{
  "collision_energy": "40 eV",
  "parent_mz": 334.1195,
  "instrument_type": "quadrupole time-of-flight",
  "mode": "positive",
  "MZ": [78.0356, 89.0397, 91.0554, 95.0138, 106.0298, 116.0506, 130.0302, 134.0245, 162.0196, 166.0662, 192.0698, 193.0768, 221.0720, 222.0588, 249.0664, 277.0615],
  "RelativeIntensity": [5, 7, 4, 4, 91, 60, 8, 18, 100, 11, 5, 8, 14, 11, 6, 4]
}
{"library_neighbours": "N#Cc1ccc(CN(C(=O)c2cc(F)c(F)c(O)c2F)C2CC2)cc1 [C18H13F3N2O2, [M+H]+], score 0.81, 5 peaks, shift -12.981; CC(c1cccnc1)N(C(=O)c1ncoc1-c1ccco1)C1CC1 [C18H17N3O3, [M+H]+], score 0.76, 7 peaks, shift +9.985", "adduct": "[M+H]+", "formula": "C19H15N3O3", "smiles": "c1(-c2ccco2)ocnc1C(=O)N(CC=C)Cc1ccc(C#N)cc1"}
